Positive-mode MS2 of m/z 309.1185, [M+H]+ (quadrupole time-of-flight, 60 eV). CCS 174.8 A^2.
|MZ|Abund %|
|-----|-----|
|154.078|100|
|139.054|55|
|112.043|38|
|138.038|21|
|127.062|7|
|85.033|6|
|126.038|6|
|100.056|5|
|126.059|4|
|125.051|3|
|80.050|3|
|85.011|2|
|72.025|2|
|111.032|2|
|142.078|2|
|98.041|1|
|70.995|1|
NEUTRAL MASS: 308.1107
PRECURSOR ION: C14H18FN4OS+
FRAGMENTS: 154.078 C7H9FN3+, 138.038 C7H8NS+, 126.059 C6H7FN2+, 125.051 C6H6FN2+, 112.043 C5H5FN2+
FORMULA: C14H17FN4OS
RDBE: 8
SMILES: C(C)c1ncnc(NCCc2nc3c(s2)COCC3)c1F
